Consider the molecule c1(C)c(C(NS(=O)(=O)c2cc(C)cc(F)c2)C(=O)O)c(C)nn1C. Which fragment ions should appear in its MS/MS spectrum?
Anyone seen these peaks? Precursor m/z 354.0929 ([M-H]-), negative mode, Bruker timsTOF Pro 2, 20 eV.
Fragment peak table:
mz,intensity
109.0450,4
173.0078,100
188.0184,6
354.0934,11
